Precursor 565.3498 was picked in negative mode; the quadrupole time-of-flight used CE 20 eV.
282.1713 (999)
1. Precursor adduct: [2M-H]-
2. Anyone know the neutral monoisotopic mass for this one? 283.1784
3. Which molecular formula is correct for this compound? C15H25NO4
4. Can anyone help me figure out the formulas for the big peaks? 282.1713 C15H24NO4-
